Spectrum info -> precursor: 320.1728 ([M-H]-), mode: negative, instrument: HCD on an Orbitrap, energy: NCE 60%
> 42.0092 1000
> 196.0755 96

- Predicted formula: C15H23N5O3
- Known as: 1-butyl-N-(2,3,4-trimethoxybenzyl)-1H-tetrazol-5-amine
- Can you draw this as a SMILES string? CCCCn1nnnc1NCc1ccc(OC)c(OC)c1OC
